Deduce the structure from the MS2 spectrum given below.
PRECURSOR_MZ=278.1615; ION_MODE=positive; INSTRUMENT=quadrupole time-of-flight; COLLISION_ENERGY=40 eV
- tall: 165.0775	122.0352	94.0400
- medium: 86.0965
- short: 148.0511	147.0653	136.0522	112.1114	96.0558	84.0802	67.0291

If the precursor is [M+H]+, then M = 278.1615 - 1.0073 = 277.1542 Da.
Mass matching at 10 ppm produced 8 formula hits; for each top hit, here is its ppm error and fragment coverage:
C13H19N5O2 +1.3 ppm, 100%
C8H20ClN9 +4.3 ppm, 60%
C11H24N3O3P -4.7 ppm, 30%
C12H23NO6 +6.1 ppm, 28%
The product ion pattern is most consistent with C13H19N5O2 (mass error +1.3 ppm, RDBE 7).
Peak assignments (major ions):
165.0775 C7H9N4O+, loss of C6H11NO
122.0352 C5H4N3O+, loss of C8H16N2O
96.0558 C4H6N3+, loss of C9H14N2O2
94.0400 C4H4N3+, loss of C9H16N2O2
86.0965 C5H12N+, loss of C8H8N4O2
67.0291 C3H3N2+, loss of C10H17N3O2
Fragment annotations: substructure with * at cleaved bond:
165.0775 *C(C)NC(=O)c1nccnc1N
122.0352 *C(=O)c1nccnc1N
96.0558 *c1nccnc1N
94.0400 *c1nccnc1N
Hence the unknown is O=C(NC(C)C(=O)N1CCCCC1)c1nccnc1N, corresponding to C13H19N5O2.
